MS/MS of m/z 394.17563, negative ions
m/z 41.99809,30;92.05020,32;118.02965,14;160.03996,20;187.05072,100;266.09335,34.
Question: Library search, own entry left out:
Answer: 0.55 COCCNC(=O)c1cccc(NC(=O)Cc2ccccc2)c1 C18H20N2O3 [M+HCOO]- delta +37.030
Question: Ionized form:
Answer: [M-H]-
Question: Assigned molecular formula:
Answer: C22H25N3O4
Question: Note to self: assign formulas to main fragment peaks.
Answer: 266.09335 C15H12N3O2-; 187.05072 C10H7N2O2-; 160.03996 C9H6NO2-; 118.02965 C7H4NO-; 92.05020 C6H6N-; 41.99809 CNO-
Question: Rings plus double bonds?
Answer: 12
Question: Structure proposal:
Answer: CCOC1CC(NC(=O)c2cccc(NC(=O)c3cccnc3)c2)C12CCCO2
Question: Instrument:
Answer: Orbitrap ID-X
Question: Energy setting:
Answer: NCE 60
